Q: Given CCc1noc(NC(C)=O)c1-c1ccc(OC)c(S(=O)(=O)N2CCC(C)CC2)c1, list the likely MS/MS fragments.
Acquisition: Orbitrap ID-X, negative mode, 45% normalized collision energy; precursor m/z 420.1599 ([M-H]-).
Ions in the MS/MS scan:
123.0086 | 48
162.0592 | 51 C6H12NO2S-
253.0777 | 73
269.0725 | 42
279.0807 | 100 C13H15N2O3S-
281.0726 | 44
320.1199 | 45 C16H20N2O3S-
350.0939 | 27 C16H18N2O5S-
